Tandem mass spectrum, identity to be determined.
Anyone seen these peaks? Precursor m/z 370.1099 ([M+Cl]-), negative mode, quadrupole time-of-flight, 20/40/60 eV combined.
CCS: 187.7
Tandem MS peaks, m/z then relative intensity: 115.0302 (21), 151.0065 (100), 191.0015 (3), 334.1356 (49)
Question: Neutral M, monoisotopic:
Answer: 335.1401
Question: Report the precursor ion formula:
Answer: C17H22Cl2N3O2-
Question: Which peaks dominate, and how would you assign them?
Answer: 334.1356 C17H21ClN3O2-; 151.0065 C7H4ClN2-; 115.0302 C7H3N2-
Question: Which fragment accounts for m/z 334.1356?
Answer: C17H21ClN3O2-
Question: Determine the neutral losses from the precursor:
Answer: ClH (hydrogen chloride) to 334.1356
Question: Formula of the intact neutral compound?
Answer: C17H22ClN3O2
Question: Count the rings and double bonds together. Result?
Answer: 8
Question: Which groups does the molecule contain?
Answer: amide, alcohol, tertiary amine, nitrile, benzene ring, piperidine, aryl chloride
Question: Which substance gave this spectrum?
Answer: N-(3-chloro-4-cyanophenyl)-3-[2-(2-hydroxyethyl)piperidin-1-yl]propanamide
Question: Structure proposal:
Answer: N#Cc1ccc(NC(=O)CCN2CCCCC2CCO)cc1Cl
